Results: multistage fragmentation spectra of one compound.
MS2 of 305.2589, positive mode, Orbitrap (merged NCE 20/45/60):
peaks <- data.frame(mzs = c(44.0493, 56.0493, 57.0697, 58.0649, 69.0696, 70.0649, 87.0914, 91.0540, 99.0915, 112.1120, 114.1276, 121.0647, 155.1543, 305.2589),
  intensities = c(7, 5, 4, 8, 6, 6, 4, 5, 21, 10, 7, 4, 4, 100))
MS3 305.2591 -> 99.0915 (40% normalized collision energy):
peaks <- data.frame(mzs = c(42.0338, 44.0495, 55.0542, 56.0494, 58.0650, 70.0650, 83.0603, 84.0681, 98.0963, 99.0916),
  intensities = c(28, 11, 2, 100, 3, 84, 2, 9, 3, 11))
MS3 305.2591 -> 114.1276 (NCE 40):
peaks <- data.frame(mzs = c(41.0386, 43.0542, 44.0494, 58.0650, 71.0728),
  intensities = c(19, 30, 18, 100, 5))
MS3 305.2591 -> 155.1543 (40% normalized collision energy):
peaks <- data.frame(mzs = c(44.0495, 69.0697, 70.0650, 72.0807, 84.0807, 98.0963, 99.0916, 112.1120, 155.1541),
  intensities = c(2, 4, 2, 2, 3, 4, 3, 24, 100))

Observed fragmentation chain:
C19H33N2O+ -(C14H22O)-> C5H11N2+
C19H33N2O+ -(C12H17NO)-> C7H16N+
C19H33N2O+ -(C10H14O)-> C9H19N2+
Determine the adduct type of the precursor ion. [M+H]+. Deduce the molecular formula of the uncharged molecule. C19H32N2O. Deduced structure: CC(C)(C)c1ccccc1OCCCCCN1CCNCC1.
